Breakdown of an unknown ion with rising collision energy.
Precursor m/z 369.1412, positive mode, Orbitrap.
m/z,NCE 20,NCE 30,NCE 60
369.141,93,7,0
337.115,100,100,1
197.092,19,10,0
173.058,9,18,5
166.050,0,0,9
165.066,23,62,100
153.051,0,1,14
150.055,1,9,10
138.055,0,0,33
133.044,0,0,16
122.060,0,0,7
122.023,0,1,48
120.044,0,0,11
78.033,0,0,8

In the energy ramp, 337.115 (C17H16F3N2O2+) starts as the base peak and 165.066 (C8H9N2O2+) ends as it.
Ion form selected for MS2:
[M+H]+
Formula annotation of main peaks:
337.115 C17H16F3N2O2+; 197.092 C9H13N2O3+; 173.058 C9H8F3+; 165.066 C8H9N2O2+; 153.051 C9H7F2+; 138.055 C7H8NO2+; 133.044 C9H6F+; 122.023 C6H4NO2+
Which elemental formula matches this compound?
C18H19F3N2O3
Which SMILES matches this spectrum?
COCCn1cc(C(=O)NC(C)c2cccc(C(F)(F)F)c2)ccc1=O
